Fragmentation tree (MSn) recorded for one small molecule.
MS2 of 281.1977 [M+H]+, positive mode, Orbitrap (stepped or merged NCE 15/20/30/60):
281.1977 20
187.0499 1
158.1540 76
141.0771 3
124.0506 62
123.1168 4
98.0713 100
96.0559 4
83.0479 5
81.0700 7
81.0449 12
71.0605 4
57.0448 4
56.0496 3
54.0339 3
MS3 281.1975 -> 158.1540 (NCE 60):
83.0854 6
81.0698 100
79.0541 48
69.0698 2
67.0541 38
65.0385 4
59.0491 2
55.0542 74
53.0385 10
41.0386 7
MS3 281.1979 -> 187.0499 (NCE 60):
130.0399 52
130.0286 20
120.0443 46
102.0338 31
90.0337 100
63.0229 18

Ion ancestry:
C14H25N4O2+ -(C5H5N3O)-> C9H20NO+
formula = C14H24N4O2
name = 1-(2-cyclohexyl-1-hydroxypropan-2-yl)-3-(1-methyl-1H-pyrazol-5-yl)urea
smiles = Cn1nccc1NC(=O)NC(C)(CO)C1CCCCC1
